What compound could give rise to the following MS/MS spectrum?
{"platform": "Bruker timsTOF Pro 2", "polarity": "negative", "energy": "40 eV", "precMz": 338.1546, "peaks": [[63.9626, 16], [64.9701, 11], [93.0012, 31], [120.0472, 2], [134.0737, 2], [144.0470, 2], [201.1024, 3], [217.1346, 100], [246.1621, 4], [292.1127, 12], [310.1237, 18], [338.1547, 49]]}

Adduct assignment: [M-H]-. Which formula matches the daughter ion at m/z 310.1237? C14H20N3O3S-. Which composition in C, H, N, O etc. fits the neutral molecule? C16H25N3O3S. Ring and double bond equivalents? 6. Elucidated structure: CCS(=O)(=O)NCc1ccc(C(=O)N2CCNC(C)(C)C2)cc1.
